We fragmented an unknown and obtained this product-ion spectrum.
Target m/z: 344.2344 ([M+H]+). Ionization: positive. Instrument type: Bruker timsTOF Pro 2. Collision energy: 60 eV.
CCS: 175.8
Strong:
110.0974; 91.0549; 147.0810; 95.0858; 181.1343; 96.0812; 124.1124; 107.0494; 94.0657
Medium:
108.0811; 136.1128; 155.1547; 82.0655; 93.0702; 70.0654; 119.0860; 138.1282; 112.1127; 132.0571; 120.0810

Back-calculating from [M+H]+, 344.2344 - 1.0073 yields a neutral mass of 343.2271 Da.
Of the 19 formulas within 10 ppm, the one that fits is C20H29N3O2 (+3.3 ppm, RDBE 8).
MS2 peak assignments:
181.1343 C10H17N2O+, loss of C10H13NO
147.0810 C10H11O+, loss of C10H19N3O
124.1124 C8H14N+, loss of C12H16N2O2
110.0974 C7H12N+, loss of C13H18N2O2
107.0494 C7H7O+, loss of C13H23N3O
96.0812 C6H10N+, loss of C14H20N2O2
95.0858 C7H11+, loss of C13H19N3O2
94.0657 C6H8N+, loss of C14H22N2O2
91.0549 C7H7+, loss of C13H23N3O2; benzyl/tropylium
In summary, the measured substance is C1(CNC(=O)N2CCCC3CN(C)CCC32)CCOc2ccccc21, of composition C20H29N3O2.
